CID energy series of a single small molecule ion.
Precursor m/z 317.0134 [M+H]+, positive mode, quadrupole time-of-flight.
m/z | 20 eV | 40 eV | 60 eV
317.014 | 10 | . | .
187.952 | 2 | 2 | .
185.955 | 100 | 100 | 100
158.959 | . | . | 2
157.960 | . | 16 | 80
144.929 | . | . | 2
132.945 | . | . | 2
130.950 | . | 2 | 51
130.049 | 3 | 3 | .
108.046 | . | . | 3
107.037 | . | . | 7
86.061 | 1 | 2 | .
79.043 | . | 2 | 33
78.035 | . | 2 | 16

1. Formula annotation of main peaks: 185.955 C6H5BrNO+; 157.960 C5H5BrN+; 79.043 C5H5N+; 78.035 C5H4N+
2. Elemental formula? C11H13BrN2O4
3. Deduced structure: Cn1cc(Br)cc1C(=O)N1CCOC(C(=O)O)C1
